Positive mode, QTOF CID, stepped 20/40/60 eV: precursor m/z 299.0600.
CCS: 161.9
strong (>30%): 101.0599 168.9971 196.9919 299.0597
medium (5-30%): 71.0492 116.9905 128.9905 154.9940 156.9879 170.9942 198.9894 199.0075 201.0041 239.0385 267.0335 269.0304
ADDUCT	[M+H]+
NEUTRAL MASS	298.0520
PRECURSOR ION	C13H13ClFN2O3+
FRAGMENTS	267.0335 C12H9ClFN2O2+, 239.0385 C11H9ClFN2O+, 199.0075 C8H5ClFN2O+, 196.9919 C8H3ClFN2O+, 168.9971 C7H3ClFN2+, 128.9905 C6H3ClF+, 101.0599 C5H9O2+, 71.0492 C4H7O+
NEUTRAL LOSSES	CH4O (methanol) to 267.0335
FORMULA	C13H12ClFN2O3
RDBE	8
GROUPS	methoxy; benzene ring; aryl fluoride; aryl chloride
SMILES	COC1(c2nnc(-c3ccc(F)cc3Cl)o2)CCOC1
